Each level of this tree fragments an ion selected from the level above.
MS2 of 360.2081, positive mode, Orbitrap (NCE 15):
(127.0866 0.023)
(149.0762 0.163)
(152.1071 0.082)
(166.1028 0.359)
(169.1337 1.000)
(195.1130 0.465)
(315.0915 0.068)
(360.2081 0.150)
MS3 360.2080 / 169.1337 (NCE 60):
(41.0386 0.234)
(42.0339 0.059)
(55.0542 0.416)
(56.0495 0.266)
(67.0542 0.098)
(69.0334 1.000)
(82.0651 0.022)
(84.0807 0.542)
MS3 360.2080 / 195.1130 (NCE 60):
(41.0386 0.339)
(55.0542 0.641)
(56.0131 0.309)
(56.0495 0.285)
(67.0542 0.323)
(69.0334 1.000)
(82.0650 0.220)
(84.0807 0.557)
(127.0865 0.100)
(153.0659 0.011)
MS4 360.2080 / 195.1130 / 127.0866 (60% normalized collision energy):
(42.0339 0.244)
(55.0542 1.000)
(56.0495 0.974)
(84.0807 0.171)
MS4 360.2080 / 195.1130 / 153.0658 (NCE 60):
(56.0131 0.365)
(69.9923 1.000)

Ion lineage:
C20H27FN3O2+, minus C11H10FNO gives C9H17N2O+
C20H27FN3O2+, minus C10H12FN gives C10H15N2O2+, minus C4H4O gives C6H11N2O+
C20H27FN3O2+, minus C10H12FN gives C10H15N2O2+, minus C3H6 gives C7H9N2O2+
1. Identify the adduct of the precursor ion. [M+H]+
2. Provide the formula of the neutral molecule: C20H26FN3O2
3. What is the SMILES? O=C(NCC1(c2ccc(F)cc2)CC1)NC1CCN(C(=O)C2CC2)CC1
